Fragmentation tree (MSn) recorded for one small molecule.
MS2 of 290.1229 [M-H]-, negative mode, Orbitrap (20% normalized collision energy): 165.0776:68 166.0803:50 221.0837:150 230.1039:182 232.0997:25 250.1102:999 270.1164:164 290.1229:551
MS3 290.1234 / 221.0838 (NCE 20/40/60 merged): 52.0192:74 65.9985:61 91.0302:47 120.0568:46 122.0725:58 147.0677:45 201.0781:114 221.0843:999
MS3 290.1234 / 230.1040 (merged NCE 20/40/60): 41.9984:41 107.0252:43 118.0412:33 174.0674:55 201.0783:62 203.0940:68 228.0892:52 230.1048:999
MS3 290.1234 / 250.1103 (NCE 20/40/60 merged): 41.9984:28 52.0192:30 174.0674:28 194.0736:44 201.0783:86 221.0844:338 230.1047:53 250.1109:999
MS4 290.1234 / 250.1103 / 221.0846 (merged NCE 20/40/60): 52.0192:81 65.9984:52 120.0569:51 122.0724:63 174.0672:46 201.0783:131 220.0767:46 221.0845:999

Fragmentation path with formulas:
C11H15F3N5O-, minus CH5F2N gives C10H10FN4O-
C11H15F3N5O-, minus F3H3 gives C11H12N5O-
C11H15F3N5O-, minus F2H2 gives C11H13FN5O-, minus CH3N gives C10H10FN4O-
Elemental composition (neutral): C11H16F3N5O. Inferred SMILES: NCCC(NC(=O)c1n[nH]c2c1CNCC2)C(F)(F)F.
